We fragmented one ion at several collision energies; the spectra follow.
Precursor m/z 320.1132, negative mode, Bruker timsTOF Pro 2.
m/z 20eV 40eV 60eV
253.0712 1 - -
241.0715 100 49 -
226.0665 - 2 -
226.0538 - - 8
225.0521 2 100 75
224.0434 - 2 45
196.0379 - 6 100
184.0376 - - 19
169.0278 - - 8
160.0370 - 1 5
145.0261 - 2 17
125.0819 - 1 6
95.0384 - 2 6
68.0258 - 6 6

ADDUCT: [M-H]-
FRAGMENTS: 241.0715 C10H8F3N4-; 224.0434 C10H5F3N3-; 184.0376 C9H5F3N-; 145.0261 C7H4F3-
FORMULA: C15H14F3N5
SMILES: c1(C(NCc2cc[nH]c2)c2nnc[nH]2)cccc(C(F)(F)F)c1
NAME: [(1H-pyrrol-3-yl)methyl][(4H-1,2,4-triazol-3-yl)[3-(trifluoromethyl)phenyl]methyl]amine
